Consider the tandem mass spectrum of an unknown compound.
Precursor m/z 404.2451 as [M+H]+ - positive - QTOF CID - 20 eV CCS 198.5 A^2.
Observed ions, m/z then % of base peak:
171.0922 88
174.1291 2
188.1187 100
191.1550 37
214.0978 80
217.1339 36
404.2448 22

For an [M+H]+ ion, the uncharged species has mass 404.2451 - 1.0073 = 403.2378 Da.
The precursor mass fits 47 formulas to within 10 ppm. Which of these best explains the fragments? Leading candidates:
C21H30FN5O2 -1.3 ppm, 100%
C24H29N5O +1.5 ppm, 100%
C22H34N3O2P -2.6 ppm, 100%
Rather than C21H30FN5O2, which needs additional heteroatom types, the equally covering C24H29N5O is selected (+1.5 ppm, RDBE 13).
What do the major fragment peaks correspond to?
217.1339 C13H17N2O+, loss of C11H13N3
214.0978 C12H12N3O+, loss of C12H18N2
191.1550 C12H19N2+, loss of C12H11N3O
188.1187 C11H14N3+, loss of C13H16N2O
171.0922 C11H11N2+, loss of C13H19N3O
For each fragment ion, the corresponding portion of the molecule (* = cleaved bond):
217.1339 *C(=O)NC1CCN(Cc2ccccc2)CC1
214.0978 *C(=O)NC(c1ccccc1)c1nccn1C
191.1550 *NC1CCN(Cc2ccccc2)CC1
188.1187 *NC(c1ccccc1)c1nccn1C
Pretty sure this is Cn1ccnc1C(NC(=O)NC1CCN(Cc2ccccc2)CC1)c1ccccc1 - formula checks out as C24H29N5O.
